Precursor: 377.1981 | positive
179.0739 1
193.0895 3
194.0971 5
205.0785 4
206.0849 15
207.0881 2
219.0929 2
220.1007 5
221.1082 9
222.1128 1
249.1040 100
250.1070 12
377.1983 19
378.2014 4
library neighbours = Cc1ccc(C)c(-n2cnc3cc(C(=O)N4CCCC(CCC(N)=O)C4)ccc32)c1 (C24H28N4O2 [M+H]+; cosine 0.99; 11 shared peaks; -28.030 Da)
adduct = [M+H]+
neutral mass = 376.1899
formula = C22H24N4O2
precursor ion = C22H25N4O2+
smiles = Cc1ccc(C)c(-n2cnc3cc(C(=O)N4CCNC(=O)CC4C)ccc32)c1
instrument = Bruker timsTOF Pro 2
collision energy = 20/40/60 eV combined
ccs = 198.8
